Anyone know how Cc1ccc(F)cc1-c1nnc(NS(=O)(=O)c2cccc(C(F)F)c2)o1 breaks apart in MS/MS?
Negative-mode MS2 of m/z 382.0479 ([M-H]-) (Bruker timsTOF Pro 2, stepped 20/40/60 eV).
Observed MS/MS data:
382.0481 (100, C16H11F3N3O3S-), 231.0049 (93), 190.9982 (31, C7H5F2O2S-), 127.0355 (22), 210.9982 (9), 107.0300 (6, C7H4F-), 147.0363 (3, C8H4FN2-), 87.9734 (2)
Collision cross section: 183.3
